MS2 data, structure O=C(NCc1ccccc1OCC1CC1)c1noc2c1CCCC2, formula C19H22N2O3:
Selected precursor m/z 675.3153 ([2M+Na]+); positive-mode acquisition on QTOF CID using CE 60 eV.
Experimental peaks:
146.0587 : 12; 295.1048 : 3; 349.1532 : 100
Ion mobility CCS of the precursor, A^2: 265.7
